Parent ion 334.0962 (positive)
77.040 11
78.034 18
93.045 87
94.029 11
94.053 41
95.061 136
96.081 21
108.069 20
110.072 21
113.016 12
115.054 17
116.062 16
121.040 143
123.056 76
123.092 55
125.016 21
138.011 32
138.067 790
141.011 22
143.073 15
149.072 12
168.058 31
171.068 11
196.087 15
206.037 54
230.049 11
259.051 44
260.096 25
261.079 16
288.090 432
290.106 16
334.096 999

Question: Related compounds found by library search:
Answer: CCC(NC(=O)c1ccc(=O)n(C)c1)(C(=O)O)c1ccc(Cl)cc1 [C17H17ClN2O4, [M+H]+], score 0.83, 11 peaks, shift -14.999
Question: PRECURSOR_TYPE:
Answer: [M+H]+
Question: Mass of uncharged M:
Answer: 333.0880
Question: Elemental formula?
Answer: C16H16ClN3O3
Question: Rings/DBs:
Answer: 10
Question: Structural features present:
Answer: carboxylic acid; amide; benzene ring; aryl chloride
Question: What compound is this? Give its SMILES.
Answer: CCC(NC(=O)c1cnnc(C)c1)(C(=O)O)c1ccc(Cl)cc1
Question: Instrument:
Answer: Bruker timsTOF Pro 2
Question: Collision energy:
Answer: 20/40/60 eV combined
Question: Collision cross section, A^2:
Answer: 182.9
